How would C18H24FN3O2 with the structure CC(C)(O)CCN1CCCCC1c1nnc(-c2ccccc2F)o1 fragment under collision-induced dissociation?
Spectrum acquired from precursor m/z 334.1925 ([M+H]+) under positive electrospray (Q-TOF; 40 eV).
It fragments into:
{"data": [[84.082, 3, "C5H10N+"], [96.081, 15, "C6H10N+"], [114.092, 13, "C6H12NO+"], [170.155, 100, "C10H20NO+"]]}
